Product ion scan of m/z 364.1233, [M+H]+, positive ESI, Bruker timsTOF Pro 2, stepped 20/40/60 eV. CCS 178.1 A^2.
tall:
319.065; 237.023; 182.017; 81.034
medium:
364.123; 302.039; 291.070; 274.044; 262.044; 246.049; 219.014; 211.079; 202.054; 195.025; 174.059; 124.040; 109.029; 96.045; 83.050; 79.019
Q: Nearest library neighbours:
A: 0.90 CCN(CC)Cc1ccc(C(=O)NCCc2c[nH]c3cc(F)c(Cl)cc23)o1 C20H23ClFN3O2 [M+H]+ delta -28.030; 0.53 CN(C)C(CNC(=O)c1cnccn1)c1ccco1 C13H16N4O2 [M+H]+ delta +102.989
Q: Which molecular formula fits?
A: C18H19ClFN3O2
Q: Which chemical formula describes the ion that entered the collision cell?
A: C18H20ClFN3O2+
Q: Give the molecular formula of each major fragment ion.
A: 319.065 C16H13ClFN2O2+, 237.023 C11H7ClFN2O+, 182.017 C9H6ClFN+
Q: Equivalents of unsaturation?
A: 10
Q: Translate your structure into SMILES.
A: CN(C)Cc1ccc(C(=O)NCCc2c[nH]c3c(F)cc(Cl)cc23)o1
